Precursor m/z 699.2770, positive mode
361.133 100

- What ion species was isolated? [2M+Na]+
- Best-fit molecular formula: C20H19FN2O2
- Note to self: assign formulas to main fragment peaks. 361.133 C20H19FN2NaO2+
- MS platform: Bruker timsTOF Pro 2
- Which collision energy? 20 eV
- CCS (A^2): 257.7
